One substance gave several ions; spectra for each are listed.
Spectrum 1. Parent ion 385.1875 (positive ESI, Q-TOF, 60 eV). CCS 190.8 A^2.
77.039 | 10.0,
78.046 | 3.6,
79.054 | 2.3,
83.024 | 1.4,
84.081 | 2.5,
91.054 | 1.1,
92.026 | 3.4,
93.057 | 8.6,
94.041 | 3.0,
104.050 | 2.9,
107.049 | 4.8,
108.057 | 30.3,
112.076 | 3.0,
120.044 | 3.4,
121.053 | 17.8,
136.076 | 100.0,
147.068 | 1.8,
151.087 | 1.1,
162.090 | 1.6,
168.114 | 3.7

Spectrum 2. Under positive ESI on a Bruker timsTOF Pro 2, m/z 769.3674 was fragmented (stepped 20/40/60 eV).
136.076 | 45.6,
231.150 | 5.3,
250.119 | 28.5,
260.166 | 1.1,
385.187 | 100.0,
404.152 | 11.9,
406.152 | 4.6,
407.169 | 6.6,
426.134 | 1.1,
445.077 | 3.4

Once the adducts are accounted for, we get 384.1802 from 385.1875 as [M+H]+, 384.1801 from 769.3674 as [2M+H]+.
Give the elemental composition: C20H24N4O4
Key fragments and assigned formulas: from the [M+H]+ precursor, 136.076 C8H10NO+, 108.057 C5H6N3+, 107.049 C7H7O+, 93.057 C6H7N+, 77.039 C6H5+
Annotated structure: COc1cccc(N2CC(C(=O)N3CCC(c4nc(C)no4)CC3)CC2=O)c1
